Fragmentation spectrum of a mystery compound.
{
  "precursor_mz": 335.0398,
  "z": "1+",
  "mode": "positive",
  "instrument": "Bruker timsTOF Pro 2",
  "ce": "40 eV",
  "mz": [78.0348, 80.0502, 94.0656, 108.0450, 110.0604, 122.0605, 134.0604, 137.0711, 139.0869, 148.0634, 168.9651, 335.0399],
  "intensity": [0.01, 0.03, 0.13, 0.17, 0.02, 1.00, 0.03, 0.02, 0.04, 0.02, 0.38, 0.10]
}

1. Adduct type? [M+H]+
2. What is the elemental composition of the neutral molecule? C15H15BrN2O2
3. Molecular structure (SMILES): COc1ccc(CNC(=O)Cc2ccccc2Br)cn1
